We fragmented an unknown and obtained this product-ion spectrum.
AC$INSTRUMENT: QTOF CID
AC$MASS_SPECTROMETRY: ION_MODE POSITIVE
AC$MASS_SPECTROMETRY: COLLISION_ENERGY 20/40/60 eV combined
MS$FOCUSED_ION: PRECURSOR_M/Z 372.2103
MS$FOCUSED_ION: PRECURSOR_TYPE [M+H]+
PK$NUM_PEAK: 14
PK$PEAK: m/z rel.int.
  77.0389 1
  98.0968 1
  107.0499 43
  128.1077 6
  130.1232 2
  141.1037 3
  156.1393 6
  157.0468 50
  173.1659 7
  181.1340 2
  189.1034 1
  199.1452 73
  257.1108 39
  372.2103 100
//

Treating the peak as [M+H]+ leaves a neutral of 372.2103 - 1.0073 = 371.2030 Da.
Filtering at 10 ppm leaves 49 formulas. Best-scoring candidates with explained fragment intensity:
C13H25N9O4 +0.2 ppm, 81%
C18H27F2N3O3 +2.6 ppm, 98%
C17H29N3O6 -7.0 ppm, 81%
On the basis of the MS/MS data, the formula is C18H27F2N3O3 (+2.6 ppm; 6 rings and double bonds).
Key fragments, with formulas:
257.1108 C12H15F2N2O2+, loss of C6H13NO
199.1452 C10H19N2O2+, loss of C8H9F2NO
173.1659 C9H21N2O+, loss of C9H7F2NO2
157.0468 C8H7F2O+, loss of C10H21N3O2
156.1393 C9H18NO+, loss of C9H10F2N2O2
141.1037 C7H13N2O+, loss of C11H15F2NO2
128.1077 C7H14NO+, loss of C11H14F2N2O2
Explained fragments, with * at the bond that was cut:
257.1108 *CCCNC(=O)NCc1ccc(OC(F)F)cc1
199.1452 *C(=O)NCCCN1CC(C)OC(C)C1
173.1659 *NCCCN1CC(C)OC(C)C1
157.0468 *Cc1ccc(OC(F)F)cc1
Everything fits CC1CN(CCCNC(=O)NCc2ccc(OC(F)F)cc2)CC(C)O1, a C18H27F2N3O3 molecule.
